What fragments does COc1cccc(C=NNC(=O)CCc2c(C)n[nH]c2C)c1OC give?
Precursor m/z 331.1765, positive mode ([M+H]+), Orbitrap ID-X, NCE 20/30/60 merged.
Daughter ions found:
(68.0492; 8)
(97.0758; 2) C5H9N2+
(109.0759; 100) C6H9N2+
(122.0361; 3) C7H6O2+
(123.0915; 3) C7H11N2+
(136.0518; 5) C8H8O2+
(137.0597; 8) C8H9O2+
(148.0632; 2) C8H8N2O+
(149.0471; 7) C8H7NO2+
(151.0752; 3)
(151.0867; 15) C8H11N2O+
(164.0708; 5) C9H10NO2+
(166.0737; 3) C8H10N2O2+
(181.0973; 88) C9H13N2O2+
(223.1080; 4) C11H15N2O3+
(331.1765; 81) C17H23N4O3+
